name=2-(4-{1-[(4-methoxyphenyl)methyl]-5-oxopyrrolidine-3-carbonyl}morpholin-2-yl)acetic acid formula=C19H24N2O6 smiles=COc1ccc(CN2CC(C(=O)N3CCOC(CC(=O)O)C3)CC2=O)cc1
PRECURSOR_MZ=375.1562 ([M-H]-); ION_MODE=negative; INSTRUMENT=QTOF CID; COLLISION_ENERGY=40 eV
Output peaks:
m/z	Abundance	ion
109.017	10	C5H3NO2-
134.061	5	C8H8NO-
204.103	23	C12H14NO2-
218.081	5	C12H12NO3-
230.083	23	C13H12NO3-
248.093	100
Ion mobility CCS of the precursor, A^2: 186.1
